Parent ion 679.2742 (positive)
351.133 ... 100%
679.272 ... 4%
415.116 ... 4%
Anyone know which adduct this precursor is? [2M+Na]+. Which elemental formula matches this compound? C18H20N2O4. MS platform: Bruker timsTOF Pro 2. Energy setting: 20 eV. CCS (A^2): 244.8.
